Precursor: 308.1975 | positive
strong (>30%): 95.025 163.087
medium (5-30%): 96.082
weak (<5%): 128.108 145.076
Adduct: [M+H]+
Formula: C16H25N3O3
Smiles: COCC1(O)CCN(C(=O)c2ccn(C3CCCC3)n2)CC1
Instrument: Bruker timsTOF Pro 2
Collision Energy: 40 eV
Ccs: 176.8
